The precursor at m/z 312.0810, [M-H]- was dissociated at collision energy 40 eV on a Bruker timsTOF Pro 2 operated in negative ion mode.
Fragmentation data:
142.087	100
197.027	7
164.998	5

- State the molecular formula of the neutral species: C15H17ClFNO3
- Which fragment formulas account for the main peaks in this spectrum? 142.087 C7H12NO2-
- Count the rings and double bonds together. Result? 7
- Predicted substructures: carboxylic acid, amide, benzene ring, piperidine, aryl fluoride, aryl chloride
- Deduced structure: CC1CCC(C(=O)O)CN1C(=O)Cc1c(F)cccc1Cl
